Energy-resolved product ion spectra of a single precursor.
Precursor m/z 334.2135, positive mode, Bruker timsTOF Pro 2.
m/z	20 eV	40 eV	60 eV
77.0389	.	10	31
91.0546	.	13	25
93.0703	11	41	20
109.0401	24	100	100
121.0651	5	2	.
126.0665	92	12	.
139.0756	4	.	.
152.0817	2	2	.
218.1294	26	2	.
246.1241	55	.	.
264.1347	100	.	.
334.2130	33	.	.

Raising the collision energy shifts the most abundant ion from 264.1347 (C13H18N3O3+) to 109.0401 (C5H5N2O+).
Adduct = [M+H]+
Fragments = 264.1347 C13H18N3O3+, 246.1241 C13H16N3O2+, 218.1294 C12H16N3O+, 126.0665 C5H8N3O+, 109.0401 C5H5N2O+, 93.0703 C7H9+, 91.0546 C7H7+, 77.0389 C6H5+
Formula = C18H27N3O3
Smiles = c1(C)cc(C(=O)NC2CC3CC(C(=O)O)CC32)n(C(CC)CC)n1
Name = 6-[3-methyl-1-(pentan-3-yl)-1H-pyrazole-5-amido]bicyclo[3.2.0]heptane-3-carboxylic acid
